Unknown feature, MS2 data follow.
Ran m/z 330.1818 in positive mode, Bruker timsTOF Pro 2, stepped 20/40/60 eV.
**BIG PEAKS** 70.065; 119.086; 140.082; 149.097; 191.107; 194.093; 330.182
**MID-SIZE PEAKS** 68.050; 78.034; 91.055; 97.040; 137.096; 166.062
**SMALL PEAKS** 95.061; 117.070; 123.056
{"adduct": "[M+H]+", "formula": "C18H23N3O3", "groups": "amide; benzene ring; pyrrolidine", "smiles": "Cc1cc(C)c(C)c(OCCC(=O)N2CCCC2c2ncon2)c1"}
